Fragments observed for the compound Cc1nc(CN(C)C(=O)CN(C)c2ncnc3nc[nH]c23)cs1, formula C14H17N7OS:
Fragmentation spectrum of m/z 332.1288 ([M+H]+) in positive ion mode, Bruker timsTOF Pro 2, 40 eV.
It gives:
(112.022,6) (C5H6NS+)
(121.050,2) (C5H5N4+)
(135.067,10)
(162.078,100) (C7H8N5+)
(190.073,12) (C8H8N5O+)
Collision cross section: 171.1
